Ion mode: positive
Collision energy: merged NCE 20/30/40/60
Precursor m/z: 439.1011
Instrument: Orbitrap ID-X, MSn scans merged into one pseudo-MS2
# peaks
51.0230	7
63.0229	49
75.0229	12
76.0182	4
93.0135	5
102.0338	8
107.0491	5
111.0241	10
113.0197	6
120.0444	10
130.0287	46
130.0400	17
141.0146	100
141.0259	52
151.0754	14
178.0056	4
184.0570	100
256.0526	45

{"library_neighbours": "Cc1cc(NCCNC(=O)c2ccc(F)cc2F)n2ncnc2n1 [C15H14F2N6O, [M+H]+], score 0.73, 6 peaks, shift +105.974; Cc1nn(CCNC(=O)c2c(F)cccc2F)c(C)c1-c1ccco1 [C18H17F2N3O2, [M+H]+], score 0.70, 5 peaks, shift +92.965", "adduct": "[M+H]+", "candidate_formulas": "C29H20Cl2 (-0.9 ppm), C24H17ClF2N2O2 (-1.9 ppm), C13H19ClF4N4O6 (+2.1 ppm); 154 CHNOPSFCl formulas within 5 ppm", "formula": "C24H17ClF2N2O2", "fragments": "256.0526 C15H11ClNO+; 184.0570 C9H8F2NO+; 141.0146 C7H3F2O+; 130.0287 C8H4NO+; 120.0444 C7H6NO+; 107.0491 C7H7O+; 102.0338 C7H4N+; 75.0229 C6H3+", "smiles": "Cc1cc(C23c4ccccc4C(=O)N2CCN3C(=O)c2ccc(F)c(F)c2)ccc1Cl", "name": "(R)-VU 6008667"}
